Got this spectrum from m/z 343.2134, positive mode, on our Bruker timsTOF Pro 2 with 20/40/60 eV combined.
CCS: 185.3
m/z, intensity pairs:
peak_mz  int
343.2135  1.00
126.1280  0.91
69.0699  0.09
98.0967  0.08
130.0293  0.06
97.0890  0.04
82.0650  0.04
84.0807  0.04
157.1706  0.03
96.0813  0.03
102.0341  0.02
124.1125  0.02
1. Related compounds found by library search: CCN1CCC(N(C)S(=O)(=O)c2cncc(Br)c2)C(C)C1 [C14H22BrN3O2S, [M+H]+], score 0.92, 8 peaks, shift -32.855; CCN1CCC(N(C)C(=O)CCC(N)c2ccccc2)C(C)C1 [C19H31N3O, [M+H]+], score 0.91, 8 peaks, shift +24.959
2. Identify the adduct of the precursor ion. [M+H]+
3. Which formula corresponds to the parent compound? C19H26N4O2
4. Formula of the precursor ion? C19H27N4O2+
5. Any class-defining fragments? 84.0807 = tetrahydropyridinium (piperidine type)
6. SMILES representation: c1cc(C(=O)NCC(=O)N(C)C2CCN(CC)CC2C)ccc1C#N
7. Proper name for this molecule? 2-[(4-cyanophenyl)formamido]-N-(1-ethyl-3-methylpiperidin-4-yl)-N-methylacetamide
